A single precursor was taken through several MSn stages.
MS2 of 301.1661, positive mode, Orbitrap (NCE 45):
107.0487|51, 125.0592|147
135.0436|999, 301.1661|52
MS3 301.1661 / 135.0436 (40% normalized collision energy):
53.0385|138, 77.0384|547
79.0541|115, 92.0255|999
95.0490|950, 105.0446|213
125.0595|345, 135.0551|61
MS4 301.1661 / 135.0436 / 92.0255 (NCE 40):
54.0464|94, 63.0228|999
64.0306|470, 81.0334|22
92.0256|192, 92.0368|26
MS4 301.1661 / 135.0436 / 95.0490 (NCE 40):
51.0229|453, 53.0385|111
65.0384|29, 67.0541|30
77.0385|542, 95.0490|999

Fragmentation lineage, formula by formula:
C16H21N4O2+, minus C8H14N4 gives C8H7O2+, minus C2H3O gives C6H4O+
C16H21N4O2+, minus C8H14N4 gives C8H7O2+, minus C2O gives C6H7O+
ADDUCT	[M+H]+
FORMULA	C16H20N4O2
NAME	7-(3-METHOXYBENZOYL)-3-(PROPAN-2-YL)-5H,6H,7H,8H-[1,2,4]TRIAZOLO[4,3-A]PYRAZINE
SMILES	COc1cccc(C(=O)N2CCn3c(nnc3C(C)C)C2)c1
